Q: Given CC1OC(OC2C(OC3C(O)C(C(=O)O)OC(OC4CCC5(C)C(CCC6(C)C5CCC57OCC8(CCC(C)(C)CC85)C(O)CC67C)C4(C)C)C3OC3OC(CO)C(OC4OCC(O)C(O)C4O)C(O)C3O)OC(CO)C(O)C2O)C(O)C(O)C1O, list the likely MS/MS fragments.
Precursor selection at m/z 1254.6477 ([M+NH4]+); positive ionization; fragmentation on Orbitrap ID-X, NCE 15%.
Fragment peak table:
111.0440/14 C6H7O2+, 147.0650/14 C6H11O4+, 163.0600/34 C6H11O5+, 273.0973/26 C12H17O7+, 279.1077/41 C11H19O8+, 295.1024/21 C11H19O9+, 305.0871/20 C12H17O9+, 309.1185/79 C12H21O9+, 321.0821/57 C12H17O10+, 323.0975/24 C12H19O10+, 339.0925/100, 357.1031/15, 423.3628/34 C30H47O+, 441.3730/57 C30H49O2+, 467.1413/15, 485.1504/21
